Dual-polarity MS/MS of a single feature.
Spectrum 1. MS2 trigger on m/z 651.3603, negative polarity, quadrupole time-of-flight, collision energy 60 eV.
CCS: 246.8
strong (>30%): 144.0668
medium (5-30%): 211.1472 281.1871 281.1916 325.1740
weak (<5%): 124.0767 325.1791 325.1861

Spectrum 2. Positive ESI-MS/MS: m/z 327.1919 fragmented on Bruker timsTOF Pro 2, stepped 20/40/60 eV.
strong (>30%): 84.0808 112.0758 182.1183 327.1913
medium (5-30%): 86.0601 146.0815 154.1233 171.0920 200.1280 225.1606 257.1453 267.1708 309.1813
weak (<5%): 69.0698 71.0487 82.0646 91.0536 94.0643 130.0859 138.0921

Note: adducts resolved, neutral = 326.1838 from 651.3603 as [2M-H]-; 326.1846 from 327.1919 as [M+H]+.
1. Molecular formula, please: C16H26N2O5
2. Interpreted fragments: from the [2M-H]- precursor, 281.1871 C15H25N2O3-; 211.1472 C11H19N2O2-; 144.0668 C6H10NO3-
3. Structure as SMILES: CCCC(=O)N1CCCC(C(=O)N2CCOCC2CC(=O)O)C1
